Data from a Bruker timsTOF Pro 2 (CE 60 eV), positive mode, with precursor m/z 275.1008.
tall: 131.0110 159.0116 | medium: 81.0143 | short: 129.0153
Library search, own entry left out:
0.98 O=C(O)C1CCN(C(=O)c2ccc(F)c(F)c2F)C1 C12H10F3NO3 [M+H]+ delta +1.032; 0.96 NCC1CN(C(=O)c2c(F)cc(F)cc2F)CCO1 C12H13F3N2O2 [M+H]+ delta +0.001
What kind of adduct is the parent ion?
[M+H]+
Which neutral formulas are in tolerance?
C12H13F3N2O2 (+2.2 ppm), C7H14ClF3N6 (+5.4 ppm), C8H20FN2O3PS (+6.9 ppm); 26 CHNOPSFCl formulas within 10 ppm
Assigned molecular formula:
C12H13F3N2O2
Looking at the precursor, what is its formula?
C12H14F3N2O2+
Fragment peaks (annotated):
159.0116 C9H2FNO+, 131.0110 C6H2F3+
Connectivity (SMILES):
O1CCN(C(=O)c2cc(F)c(F)c(F)c2)CC1CN
